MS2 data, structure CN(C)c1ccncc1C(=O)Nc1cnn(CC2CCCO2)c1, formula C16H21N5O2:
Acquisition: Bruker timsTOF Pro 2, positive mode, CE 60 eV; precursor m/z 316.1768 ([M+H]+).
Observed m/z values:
strong (30-100%) at m/z 79.0424 [C5H5N+]; 107.0611 [C6H7N2+]; 121.0764 [C7H9N2+]; 149.0716 [C8H9N2O+].
medium (5-30%) at m/z 80.0502 [C5H6N+]; 94.0654; 123.0923 [C7H11N2+]; 139.0871 [C7H11N2O+].
